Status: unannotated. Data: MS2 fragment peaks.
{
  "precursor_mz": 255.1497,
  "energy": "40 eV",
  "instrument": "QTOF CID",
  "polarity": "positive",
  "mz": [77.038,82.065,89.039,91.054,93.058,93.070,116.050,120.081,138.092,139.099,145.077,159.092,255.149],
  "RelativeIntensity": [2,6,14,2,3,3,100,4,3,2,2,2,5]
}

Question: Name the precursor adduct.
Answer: [M+H]+
Question: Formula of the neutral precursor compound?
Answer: C16H18N2O
Question: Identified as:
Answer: 4-({10-oxa-4-azatricyclo[5.2.1.0,2,6]decan-4-yl}methyl)benzonitrile
Question: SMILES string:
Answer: C1C2C3CCC(O3)C2CN1Cc1ccc(C#N)cc1
